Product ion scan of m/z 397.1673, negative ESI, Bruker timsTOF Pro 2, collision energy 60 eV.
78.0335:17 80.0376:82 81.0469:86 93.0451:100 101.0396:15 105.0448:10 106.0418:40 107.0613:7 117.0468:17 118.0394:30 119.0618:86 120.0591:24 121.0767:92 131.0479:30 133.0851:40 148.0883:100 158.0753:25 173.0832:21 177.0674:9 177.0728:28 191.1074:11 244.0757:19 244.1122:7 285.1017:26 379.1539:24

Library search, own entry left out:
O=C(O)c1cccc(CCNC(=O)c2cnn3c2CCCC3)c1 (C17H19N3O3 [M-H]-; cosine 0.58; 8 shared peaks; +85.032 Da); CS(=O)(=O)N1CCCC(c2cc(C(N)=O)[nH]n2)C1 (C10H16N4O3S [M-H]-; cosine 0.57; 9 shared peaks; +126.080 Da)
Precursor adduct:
[M-H]-
What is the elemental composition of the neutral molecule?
C24H22N4O2
Key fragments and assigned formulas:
148.0883 C8H10N3-; 121.0767 C7H9N2-; 93.0451 C5H5N2-
Q: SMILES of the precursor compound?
NC(=O)c1cc(C2CCCN(C(=O)c3ccc(C#Cc4ccccc4)cc3)C2)n[nH]1
